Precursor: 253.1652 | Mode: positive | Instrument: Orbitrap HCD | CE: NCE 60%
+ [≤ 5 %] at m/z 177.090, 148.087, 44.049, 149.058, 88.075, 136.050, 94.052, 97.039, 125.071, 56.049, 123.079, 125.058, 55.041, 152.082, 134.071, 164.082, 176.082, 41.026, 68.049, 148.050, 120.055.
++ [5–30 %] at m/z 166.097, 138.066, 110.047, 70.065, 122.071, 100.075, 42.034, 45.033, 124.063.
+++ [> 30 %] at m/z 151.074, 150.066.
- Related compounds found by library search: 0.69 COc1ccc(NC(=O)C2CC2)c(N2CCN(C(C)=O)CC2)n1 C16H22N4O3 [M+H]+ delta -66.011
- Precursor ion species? [M+H]+
- State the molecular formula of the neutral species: C12H20N4O2
- Parent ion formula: C12H21N4O2+
- Which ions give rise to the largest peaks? 166.097 C8H12N3O+; 151.074 C7H9N3O+; 150.066 C7H8N3O+; 138.066 C6H8N3O+; 122.071 C6H8N3+; 110.047 C5H6N2O+; 100.075 C5H10NO+; 70.065 C4H8N+
- Hydrogen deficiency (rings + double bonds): 5
- Groups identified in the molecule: alcohol, methoxy, tertiary amine, piperazine, pyrimidine
- Deduced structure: c1(N2CCN(CCO)CC2)ncnc(C)c1OC
